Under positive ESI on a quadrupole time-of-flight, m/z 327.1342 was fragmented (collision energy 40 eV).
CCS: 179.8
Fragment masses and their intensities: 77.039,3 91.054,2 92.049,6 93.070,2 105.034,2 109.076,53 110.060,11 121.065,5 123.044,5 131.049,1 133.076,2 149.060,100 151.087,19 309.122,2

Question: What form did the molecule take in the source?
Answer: [M+H]+
Question: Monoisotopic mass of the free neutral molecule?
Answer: 326.1267
Question: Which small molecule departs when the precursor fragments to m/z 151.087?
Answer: C10H8O3
Question: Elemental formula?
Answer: C18H18N2O4
Question: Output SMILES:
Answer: CC(=O)Nc1cccc(NC(=O)Cc2ccc3c(c2)OCCO3)c1
Question: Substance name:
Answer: 2-(2,3-dihydro-1,4-benzodioxin-6-yl)-N-(3-acetamidophenyl)acetamide
